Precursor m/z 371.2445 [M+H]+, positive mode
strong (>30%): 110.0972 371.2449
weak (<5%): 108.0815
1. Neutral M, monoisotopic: 370.2369
2. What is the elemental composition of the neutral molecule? C21H30N4O2
3. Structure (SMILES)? CN1CCN(C(=O)Cc2ccc(NC(=O)C34CCCN3CCC4)cc2)CC1
4. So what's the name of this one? N-{4-[2-(4-methylpiperazin-1-yl)-2-oxoethyl]phenyl}-hexahydro-1H-pyrrolizine-7a-carboxamide
5. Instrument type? Bruker timsTOF Pro 2
6. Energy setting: 20/40/60 eV combined
7. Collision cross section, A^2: 198.1
